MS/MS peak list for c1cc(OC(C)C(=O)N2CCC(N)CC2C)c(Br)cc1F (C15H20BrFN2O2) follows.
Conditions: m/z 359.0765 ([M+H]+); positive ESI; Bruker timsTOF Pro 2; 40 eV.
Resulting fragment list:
strong (>30%): 97.090 98.098 138.048 216.967
medium (5-30%): 82.066 96.082 113.108
CCS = 171.2
